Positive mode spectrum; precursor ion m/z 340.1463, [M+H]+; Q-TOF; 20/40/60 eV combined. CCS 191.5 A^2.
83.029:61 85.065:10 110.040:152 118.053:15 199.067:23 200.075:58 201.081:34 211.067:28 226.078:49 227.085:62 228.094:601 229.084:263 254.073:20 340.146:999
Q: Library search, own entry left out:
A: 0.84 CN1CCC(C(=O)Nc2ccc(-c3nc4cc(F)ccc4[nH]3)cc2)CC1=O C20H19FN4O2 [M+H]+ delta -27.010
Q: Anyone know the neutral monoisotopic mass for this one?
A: 339.1383
Q: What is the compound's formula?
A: C19H18FN3O2
Q: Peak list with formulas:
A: 228.094 C13H11FN3+; 226.078 C13H9FN3+
Q: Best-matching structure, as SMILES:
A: O=C(Nc1ccc(-c2nc3cc(F)ccc3[nH]2)cc1)C1CCOCC1
